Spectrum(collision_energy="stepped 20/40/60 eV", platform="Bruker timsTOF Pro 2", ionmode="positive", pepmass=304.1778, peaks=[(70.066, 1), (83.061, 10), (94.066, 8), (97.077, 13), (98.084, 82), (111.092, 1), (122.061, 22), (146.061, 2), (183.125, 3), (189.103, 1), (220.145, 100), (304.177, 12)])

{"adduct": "[M+H]+", "precursor_ion": "C15H22N5O2+", "formula": "C15H21N5O2", "smiles": "Cc1ccc(O)c(CN2CCN(C)C(c3nc(C)no3)C2)n1", "name": "6-methyl-2-{[4-methyl-3-(3-methyl-1,2,4-oxadiazol-5-yl)piperazin-1-yl]methyl}pyridin-3-ol"}
